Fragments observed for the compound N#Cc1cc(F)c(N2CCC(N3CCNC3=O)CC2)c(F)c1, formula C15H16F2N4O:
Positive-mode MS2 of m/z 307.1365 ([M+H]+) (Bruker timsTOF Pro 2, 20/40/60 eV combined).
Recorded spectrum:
87.0554[0.10] = C3H7N2O+
120.0251[0.04]
125.0715[0.07] = C6H9N2O+
145.0201[0.04] = C8H2FN2+
153.1030[0.09] = C8H13N2O+
165.0266[0.32] = C8H3F2N2+
167.0423[0.25] = C8H5F2N2+
173.0264[0.05]
179.0423[0.06] = C9H5F2N2+
193.0579[0.07] = C10H7F2N2+
221.0893[1.00] = C12H11F2N2+
307.1369[0.62] = C15H17F2N4O+
Ion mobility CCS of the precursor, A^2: 165.9
